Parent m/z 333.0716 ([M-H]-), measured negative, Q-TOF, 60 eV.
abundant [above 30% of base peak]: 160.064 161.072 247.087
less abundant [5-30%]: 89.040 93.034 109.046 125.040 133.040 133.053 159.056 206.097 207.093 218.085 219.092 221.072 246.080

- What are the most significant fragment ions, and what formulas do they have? 161.072 C9H9N2O-, 160.064 C9H8N2O-, 159.056 C9H7N2O-, 133.053 C8H7NO-, 109.046 C7H6F-
- Best-fit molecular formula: C16H15FN2O3S
- How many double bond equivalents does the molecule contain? 10
- Which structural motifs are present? lactam, aniline nitrogen, sulfonamide, benzene ring, aryl fluoride
- What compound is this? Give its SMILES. Cc1ccc(S(=O)(=O)Nc2ccc3c(c2)CCC(=O)N3)c(F)c1
